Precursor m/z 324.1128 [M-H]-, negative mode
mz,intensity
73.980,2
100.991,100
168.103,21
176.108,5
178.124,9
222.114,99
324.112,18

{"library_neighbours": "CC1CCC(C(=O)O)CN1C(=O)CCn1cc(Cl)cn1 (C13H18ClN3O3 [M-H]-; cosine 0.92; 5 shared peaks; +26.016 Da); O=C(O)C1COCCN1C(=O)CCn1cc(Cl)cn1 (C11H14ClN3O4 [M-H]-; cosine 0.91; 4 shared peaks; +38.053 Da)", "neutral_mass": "325.1193", "candidate_formulas": "C15H20ClN3O3 (+2.3 ppm), C13H25ClNO4P (-2.8 ppm), C9H20F4N3O3P (+6.9 ppm), C16H23NO2S2 (+9.4 ppm); 46 CHNOPSFCl formulas within 10 ppm", "formula": "C15H20ClN3O3", "fragments": "222.114 C12H16NO3-, 178.124 C11H16NO-, 176.108 C11H14NO-, 168.103 C9H14NO2-, 100.991 C3H2ClN2-", "smiles": "O=C(O)C1CC2CCCCC2N1C(=O)CCn1cc(Cl)cn1", "name": "1-[3-(4-chloro-1H-pyrazol-1-yl)propanoyl]-octahydro-1H-indole-2-carboxylic acid", "instrument": "Bruker timsTOF Pro 2", "collision_energy": "stepped 20/40/60 eV", "ccs": "176.0"}
